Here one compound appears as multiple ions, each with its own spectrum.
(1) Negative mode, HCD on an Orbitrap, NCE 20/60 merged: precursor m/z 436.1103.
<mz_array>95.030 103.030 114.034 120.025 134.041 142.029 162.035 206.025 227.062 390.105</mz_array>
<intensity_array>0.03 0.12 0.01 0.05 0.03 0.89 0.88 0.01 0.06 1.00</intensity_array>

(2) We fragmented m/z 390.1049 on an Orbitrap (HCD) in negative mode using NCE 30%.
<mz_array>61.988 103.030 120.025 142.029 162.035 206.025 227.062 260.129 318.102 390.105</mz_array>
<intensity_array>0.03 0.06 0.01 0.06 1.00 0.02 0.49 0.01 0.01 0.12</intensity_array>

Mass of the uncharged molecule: 391.1121 from 436.1103 as [M+HCOO]-, 391.1122 from 390.1049 as [M-H]-.
Q: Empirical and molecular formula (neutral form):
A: C22H15F2N3O2
Q: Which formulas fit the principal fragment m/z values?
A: from the [M+HCOO]- precursor, 390.105 C22H14F2N3O2-, 142.029 C9H4NO-, 120.025 C7H3FN-, 103.030 C6H3N2-, 95.030 C6H4F-
Q: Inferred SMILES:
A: O=C(NC(c1cccc(F)c1)c1ccccn1)c1cc(=O)[nH]c2ccc(F)cc12
